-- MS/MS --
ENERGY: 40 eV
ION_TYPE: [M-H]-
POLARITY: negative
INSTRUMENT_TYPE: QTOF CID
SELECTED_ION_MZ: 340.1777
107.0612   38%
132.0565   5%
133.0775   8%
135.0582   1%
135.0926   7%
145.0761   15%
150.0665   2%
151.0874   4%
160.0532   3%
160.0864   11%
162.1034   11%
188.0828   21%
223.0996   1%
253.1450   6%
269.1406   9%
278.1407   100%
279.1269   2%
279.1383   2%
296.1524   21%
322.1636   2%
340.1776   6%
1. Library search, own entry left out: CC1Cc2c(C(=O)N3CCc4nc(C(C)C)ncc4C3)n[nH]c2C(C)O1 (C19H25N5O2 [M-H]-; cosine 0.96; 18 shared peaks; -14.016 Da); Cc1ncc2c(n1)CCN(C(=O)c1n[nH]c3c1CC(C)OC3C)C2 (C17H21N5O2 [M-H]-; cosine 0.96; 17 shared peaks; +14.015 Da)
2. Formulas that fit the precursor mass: C18H23N5O2 (-0.6 ppm), C13H24ClN9 (+1.9 ppm), C15H32FNO2S2 (-2.6 ppm), C13H23F4N5O (+3.2 ppm), C17H28ClN3O2 (-5.9 ppm); 29 CHNOPSFCl formulas within 10 ppm
3. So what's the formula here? C18H23N5O2
4. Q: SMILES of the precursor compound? CCc1ncc2c(n1)CCN(C(=O)c1n[nH]c3c1CC(C)OC3C)C2
